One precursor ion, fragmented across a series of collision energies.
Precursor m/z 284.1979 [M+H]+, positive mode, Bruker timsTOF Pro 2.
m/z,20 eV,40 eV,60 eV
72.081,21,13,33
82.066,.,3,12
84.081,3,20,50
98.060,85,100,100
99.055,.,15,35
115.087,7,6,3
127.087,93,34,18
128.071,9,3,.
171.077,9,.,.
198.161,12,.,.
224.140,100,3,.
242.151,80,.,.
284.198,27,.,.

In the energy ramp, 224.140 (C11H18N3O2+) starts as the base peak and 98.060 (C5H8NO+) ends as it.
Fragment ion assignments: 242.151 C11H20N3O3+; 224.140 C11H18N3O2+; 198.161 C10H20N3O+; 127.087 C6H11N2O+; 99.055 C4H7N2O+; 98.060 C5H8NO+; 84.081 C5H10N+; 82.066 C5H8N+. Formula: C14H25N3O3. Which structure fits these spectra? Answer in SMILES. CC(C)OC(=O)N1CCC(NC(=O)N2CCCC2)CC1.
